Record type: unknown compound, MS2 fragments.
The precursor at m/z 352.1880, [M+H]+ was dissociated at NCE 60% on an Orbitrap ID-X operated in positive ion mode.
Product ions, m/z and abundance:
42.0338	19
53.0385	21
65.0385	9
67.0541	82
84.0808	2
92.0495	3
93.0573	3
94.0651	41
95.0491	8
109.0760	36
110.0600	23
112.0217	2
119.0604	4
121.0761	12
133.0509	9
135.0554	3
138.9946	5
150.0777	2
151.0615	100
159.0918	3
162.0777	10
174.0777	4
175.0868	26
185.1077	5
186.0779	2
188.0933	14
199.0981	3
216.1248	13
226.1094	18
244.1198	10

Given [M+H]+, one obtains M = 352.1880 - 1.0073 = 351.1807 Da.
Neutral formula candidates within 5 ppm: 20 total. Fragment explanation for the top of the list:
C18H21N7O -0.1 ppm, 98%
C18H29N3S2 +1.2 ppm, 71%
C15H30FN3OS2 -2.0 ppm, 77%
C15H22FN7O2 -3.4 ppm, 95%
C16H26N5O2P -4.8 ppm, 96%
Fragment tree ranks C18H21N7O first (-0.1 ppm, RDBE 12).
Which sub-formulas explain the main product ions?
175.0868 C10H11N2O+, loss of C8H11N5
110.0600 C6H8NO+, loss of C12H14N6
109.0760 C6H9N2+, loss of C12H13N5O
94.0651 C6H8N+, loss of C12H14N6O
67.0541 C5H7+, loss of C13H15N7O
53.0385 C4H5+, loss of C14H17N7O
42.0338 C2H4N+, loss of C16H18N6O
Give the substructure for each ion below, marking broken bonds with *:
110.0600 *C(=O)C1CCCN(*)C1
109.0760 *Nc1ccc(C)cn1
94.0651 *c1ccc(C)cn1
Record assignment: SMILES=c1cc(NC(=O)C2CCCN(c3ncnc4c3cnn4C)C2)ncc1C; formula=C18H21N7O
Stereo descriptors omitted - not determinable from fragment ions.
